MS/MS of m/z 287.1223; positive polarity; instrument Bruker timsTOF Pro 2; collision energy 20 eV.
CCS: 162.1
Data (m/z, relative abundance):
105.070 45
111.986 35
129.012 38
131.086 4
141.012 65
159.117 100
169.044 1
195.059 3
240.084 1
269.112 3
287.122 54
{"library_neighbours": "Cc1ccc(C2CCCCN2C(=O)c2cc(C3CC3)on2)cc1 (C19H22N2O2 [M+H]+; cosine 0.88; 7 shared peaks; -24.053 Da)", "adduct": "[M+H]+", "neutral_mass": "286.1140", "candidate_formulas": "C16H18N2OS (+3.6 ppm), C15H20ClFO2 (+5.0 ppm), C10H21Cl2FN4 (+8.0 ppm), C18H19ClO (+9.0 ppm); 32 CHNOPSFCl formulas within 10 ppm", "formula": "C16H18N2OS", "fragments": "159.117 C12H15+, 141.012 C5H5N2OS+, 105.070 C8H9+", "smiles": "Cc1ccc(CC2CCCN2C(=O)c2cscn2)cc1", "name": "4-{2-[(4-methylphenyl)methyl]pyrrolidine-1-carbonyl}-1,3-thiazole"}
